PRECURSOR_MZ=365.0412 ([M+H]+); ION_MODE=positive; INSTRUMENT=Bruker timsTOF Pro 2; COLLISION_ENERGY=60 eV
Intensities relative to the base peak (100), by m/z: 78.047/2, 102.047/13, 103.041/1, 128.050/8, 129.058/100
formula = C16H10F2N2O4S
smiles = c1(C(=O)O)cc(NS(=O)(=O)c2cccc3ncccc23)c(F)cc1F
